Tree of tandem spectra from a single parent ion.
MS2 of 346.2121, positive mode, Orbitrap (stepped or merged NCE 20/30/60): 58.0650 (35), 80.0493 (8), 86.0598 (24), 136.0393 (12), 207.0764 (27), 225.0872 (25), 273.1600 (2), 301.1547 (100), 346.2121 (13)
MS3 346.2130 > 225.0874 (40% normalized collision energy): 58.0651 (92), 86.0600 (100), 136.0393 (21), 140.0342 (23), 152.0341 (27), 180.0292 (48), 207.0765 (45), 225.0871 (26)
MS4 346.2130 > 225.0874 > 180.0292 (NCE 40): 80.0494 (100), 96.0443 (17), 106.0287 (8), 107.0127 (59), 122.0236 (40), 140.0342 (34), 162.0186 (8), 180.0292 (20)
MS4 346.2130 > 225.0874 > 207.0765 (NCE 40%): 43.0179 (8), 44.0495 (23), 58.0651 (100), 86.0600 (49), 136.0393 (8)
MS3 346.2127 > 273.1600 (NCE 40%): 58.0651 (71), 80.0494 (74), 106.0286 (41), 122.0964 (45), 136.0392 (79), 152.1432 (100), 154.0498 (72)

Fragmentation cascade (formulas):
C19H28N3O3+ -(C3H7NO)-> C16H21N2O2+
1. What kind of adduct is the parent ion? [M+H]+
2. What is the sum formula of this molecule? C19H27N3O3
3. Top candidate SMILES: c1cc(C(=O)N2CCCC(C3CCC3)C2)c(=O)n(CC(=O)N(C)C)c1
